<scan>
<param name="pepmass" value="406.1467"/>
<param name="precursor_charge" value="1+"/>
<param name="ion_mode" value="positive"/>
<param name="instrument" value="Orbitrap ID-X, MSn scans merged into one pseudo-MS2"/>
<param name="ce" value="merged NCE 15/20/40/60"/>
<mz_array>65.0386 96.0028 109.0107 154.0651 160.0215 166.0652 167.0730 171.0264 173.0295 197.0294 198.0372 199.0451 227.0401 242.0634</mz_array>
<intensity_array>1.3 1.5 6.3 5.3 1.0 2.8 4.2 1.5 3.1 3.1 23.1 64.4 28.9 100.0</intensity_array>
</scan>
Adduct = [M+H-H2O]+
Candidate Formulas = C14H29ClF2N3O5P (-0.4 ppm), C24H25NO4S (-1.0 ppm), C18H28Cl2F5N (-4.5 ppm), C10H22F4N9O3P (-4.6 ppm); 88 CHNOPSFCl formulas within 5 ppm
Formula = C24H25NO4S
Precursor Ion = C24H24NO3S+
Smiles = COc1ccc(C(=O)CC(Sc2ccccc2N)c2ccc(OC)c(OC)c2)cc1
